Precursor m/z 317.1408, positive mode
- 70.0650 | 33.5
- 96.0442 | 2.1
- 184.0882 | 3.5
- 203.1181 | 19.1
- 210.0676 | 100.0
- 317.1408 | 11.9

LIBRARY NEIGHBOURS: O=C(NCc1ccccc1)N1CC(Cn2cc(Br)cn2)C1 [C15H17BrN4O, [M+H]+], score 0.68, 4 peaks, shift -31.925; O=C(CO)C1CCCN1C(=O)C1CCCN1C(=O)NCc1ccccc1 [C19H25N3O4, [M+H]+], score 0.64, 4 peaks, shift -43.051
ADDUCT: [M+H]+
NEUTRAL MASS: 316.1336
CANDIDATE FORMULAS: C16H17FN4O2 (-0.1 ppm), C12H22F2O7 (+0.5 ppm), C8H21FN6O4S (+2.0 ppm), C11H20F4N4S (-3.0 ppm), C13H18F2N4O3 (-3.7 ppm); 23 CHNOPSFCl formulas within 5 ppm
FORMULA: C16H17FN4O2
PRECURSOR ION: C16H18FN4O2+
FRAGMENTS: 210.0676 C9H9FN3O2+; 203.1181 C12H15N2O+; 184.0882 C8H11FN3O+; 70.0650 C4H8N+
DIAGNOSTIC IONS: 70.0650 = pyrrolinium (proline/pyrrolidine immonium)
SMILES: Cc1ccc(NC(=O)N2CCC(Oc3ncc(F)cn3)C2)cc1
INSTRUMENT: Orbitrap ID-X
COLLISION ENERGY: NCE 20%
